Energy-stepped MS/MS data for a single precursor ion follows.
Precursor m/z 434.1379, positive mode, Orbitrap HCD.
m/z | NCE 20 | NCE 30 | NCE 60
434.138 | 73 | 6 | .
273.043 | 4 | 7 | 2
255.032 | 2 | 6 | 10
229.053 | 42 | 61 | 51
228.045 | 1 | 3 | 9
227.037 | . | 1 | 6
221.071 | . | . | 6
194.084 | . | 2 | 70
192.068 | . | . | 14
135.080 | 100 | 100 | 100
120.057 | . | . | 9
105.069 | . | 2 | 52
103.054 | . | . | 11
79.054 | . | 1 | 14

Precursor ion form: [M+H]+. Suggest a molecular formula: C23H20ClN5O2. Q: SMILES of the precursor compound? c1(-c2c(C(=O)NC(C)c3ccc(OC)cc3)nnn2-c2ccc(Cl)cc2)cccnc1. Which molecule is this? 1-(4-chlorophenyl)-N-[1-(4-methoxyphenyl)ethyl]-5-(pyridin-3-yl)-1H-1,2,3-triazole-4-carboxamide.
